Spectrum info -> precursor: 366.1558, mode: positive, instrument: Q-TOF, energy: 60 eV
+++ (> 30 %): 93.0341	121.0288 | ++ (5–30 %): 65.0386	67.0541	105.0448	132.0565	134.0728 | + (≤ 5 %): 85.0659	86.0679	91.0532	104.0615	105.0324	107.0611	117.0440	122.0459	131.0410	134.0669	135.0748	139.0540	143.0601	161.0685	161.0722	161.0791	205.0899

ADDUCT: [M+H]+
FRAGMENTS: 121.0288 C7H5O2+, 93.0341 C6H5O+, 65.0386 C5H5+
FORMULA: C19H19N5O3
RDBE: 13
NAME: 4-[(oxolan-2-yl)methoxy]-N-[4-(1H-1,2,3,4-tetrazol-1-yl)phenyl]benzamide
SMILES: O=C(Nc1ccc(-n2cnnn2)cc1)c1ccc(OCC2CCCO2)cc1
